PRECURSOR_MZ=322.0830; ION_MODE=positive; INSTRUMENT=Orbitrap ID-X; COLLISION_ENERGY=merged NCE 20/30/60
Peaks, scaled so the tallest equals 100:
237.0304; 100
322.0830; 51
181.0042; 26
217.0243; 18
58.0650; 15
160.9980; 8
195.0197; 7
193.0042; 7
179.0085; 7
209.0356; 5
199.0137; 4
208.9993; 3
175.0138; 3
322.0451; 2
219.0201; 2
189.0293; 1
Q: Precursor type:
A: [M+H]+
Q: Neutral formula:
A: C12H14F3N3O2S
Q: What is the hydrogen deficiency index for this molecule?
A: 6
Q: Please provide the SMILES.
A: O=C(NC1CC1)C1CN(c2nc(C(F)(F)F)cs2)CCO1
